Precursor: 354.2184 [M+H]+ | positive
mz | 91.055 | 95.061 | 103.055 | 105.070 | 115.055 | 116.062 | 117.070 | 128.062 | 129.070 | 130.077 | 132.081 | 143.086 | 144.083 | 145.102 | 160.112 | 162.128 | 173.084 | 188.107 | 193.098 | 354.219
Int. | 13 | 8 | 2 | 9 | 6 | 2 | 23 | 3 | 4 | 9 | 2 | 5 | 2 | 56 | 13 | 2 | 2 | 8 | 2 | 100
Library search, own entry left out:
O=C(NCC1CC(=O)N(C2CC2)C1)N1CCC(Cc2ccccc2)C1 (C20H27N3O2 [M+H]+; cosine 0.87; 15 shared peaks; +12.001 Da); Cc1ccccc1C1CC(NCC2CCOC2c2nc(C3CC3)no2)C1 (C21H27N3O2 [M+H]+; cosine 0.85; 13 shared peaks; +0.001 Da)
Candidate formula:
C21H27N3O2
What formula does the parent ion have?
C21H28N3O2+
Assign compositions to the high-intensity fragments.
160.112 C11H14N+; 145.102 C11H13+; 130.077 C10H10+; 117.070 C9H9+; 91.055 C7H7+
Count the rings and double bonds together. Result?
10
Which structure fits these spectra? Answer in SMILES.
C1COC(c2cnn(C)c2)C(C(=O)N2Cc3ccccc3C(C)(C)C2)C1
Instrument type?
Bruker timsTOF Pro 2
Energy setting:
stepped 20/40/60 eV
CCS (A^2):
189.4
